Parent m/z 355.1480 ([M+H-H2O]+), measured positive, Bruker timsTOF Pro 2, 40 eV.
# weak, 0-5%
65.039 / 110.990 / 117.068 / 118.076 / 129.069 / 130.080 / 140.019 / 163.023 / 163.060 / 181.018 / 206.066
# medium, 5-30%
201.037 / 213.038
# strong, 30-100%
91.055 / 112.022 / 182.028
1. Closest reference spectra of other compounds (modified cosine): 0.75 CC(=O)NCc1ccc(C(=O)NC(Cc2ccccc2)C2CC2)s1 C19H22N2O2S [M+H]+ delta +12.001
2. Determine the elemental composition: C20H24N2O3S
3. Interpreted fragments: 182.028 C8H8NO2S+, 112.022 C5H6NS+, 91.055 C7H7+
4. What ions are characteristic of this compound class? 91.055 = benzyl/tropylium
5. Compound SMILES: CC(=O)NCc1ccc(C(=O)N(Cc2ccccc2)CC2(CO)CC2)s1
